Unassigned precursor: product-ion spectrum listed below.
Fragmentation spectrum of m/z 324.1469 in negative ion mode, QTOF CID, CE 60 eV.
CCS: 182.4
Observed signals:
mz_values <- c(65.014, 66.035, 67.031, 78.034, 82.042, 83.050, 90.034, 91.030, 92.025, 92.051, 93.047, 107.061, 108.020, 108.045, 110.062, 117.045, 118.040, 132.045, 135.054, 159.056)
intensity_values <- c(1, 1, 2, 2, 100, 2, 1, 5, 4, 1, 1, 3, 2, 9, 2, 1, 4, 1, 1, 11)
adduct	[M-H]-
formula	C17H19N5O2
smiles	Cc1ccc(Cn2nccc2NC(=O)NC(C)c2ccncc2)o1
name	3-{1-[(5-methylfuran-2-yl)methyl]-1H-pyrazol-5-yl}-1-[1-(pyridin-4-yl)ethyl]urea
